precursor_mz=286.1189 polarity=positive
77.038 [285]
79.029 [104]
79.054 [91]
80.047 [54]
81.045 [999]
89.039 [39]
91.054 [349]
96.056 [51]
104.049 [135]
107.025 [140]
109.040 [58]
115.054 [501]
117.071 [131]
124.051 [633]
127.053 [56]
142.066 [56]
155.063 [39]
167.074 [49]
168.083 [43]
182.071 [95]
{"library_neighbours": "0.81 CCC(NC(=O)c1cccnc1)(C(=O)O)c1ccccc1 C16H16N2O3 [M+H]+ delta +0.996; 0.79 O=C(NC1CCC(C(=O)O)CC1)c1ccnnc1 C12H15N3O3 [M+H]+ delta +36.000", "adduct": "[M+H]+", "candidate_formulas": "C15H15N3O3 (+1.0 ppm), C8H15N9OS (-1.4 ppm), C8H21ClN5O2P (-1.8 ppm), C8H12FN9O2 (+6.4 ppm), C15H18ClF2N (+7.2 ppm); 29 CHNOPSFCl formulas within 10 ppm", "formula": "C15H15N3O3", "fragments": "124.051 C5H6N3O+, 115.054 C9H7+, 81.045 C4H5N2+", "diagnostic_ions": "77.038 = phenyl", "smiles": "CCC(NC(=O)c1ccnnc1)(C(=O)O)c1ccccc1", "name": "2-phenyl-2-[(pyridazin-4-yl)formamido]butanoic acid", "instrument": "Bruker timsTOF Pro 2", "collision_energy": "60 eV", "ccs": "170.7"}
